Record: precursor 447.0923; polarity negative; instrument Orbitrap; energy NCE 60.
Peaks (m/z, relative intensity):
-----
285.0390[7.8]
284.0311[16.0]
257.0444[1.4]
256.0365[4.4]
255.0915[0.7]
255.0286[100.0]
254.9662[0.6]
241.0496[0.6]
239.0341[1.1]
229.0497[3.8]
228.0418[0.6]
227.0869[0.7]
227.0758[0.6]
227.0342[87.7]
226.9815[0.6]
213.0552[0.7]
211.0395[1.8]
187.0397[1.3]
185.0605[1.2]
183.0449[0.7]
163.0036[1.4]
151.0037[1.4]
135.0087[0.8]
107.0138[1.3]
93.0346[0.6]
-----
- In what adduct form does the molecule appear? [M-H]-
- Monoisotopic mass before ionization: 448.1006
- Deduce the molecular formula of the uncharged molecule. C21H20O11
- Write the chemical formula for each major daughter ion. 285.0390 C15H9O6-; 284.0311 C15H8O6-; 255.0286 C14H7O5-
- What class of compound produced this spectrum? Flavonoids / Flavonoid glycosides
- Structure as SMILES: O=c1c(OC2OC(CO)C(O)C(O)C2O)c(-c2ccc(O)cc2)oc2cc(O)cc(O)c12
